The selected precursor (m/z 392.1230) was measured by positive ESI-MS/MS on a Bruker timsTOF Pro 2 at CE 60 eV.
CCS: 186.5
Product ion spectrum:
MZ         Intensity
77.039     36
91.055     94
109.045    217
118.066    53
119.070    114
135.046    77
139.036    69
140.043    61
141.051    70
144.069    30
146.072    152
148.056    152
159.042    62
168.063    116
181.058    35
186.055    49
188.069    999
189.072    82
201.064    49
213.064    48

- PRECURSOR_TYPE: [M+H]+
- Which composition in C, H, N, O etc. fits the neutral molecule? C19H16F3N3O3
- Structure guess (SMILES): FC(F)(F)Cc1cccc(NCc2noc(C3COc4ccccc4O3)n2)c1
